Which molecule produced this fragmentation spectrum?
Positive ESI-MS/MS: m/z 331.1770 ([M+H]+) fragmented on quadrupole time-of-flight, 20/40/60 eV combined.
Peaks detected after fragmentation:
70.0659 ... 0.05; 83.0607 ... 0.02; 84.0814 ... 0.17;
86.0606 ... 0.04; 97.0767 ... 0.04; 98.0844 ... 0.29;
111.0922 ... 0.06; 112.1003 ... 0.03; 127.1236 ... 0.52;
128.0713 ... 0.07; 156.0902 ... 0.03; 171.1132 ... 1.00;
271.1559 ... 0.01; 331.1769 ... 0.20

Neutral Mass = 330.1692
Precursor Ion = C17H23N4O3+
Fragments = 171.1132 C8H15N2O2+; 128.0713 C6H10NO2+; 127.1236 C7H15N2+; 98.0844 C5H10N2+; 84.0814 C5H10N+
Formula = C17H22N4O3
Rdbe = 9
Smiles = Cc1ccc(-c2noc(CN3CCN(CCC(=O)O)CC3)n2)cc1
Name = 3-(4-{[3-(4-methylphenyl)-1,2,4-oxadiazol-5-yl]methyl}piperazin-1-yl)propanoic acid
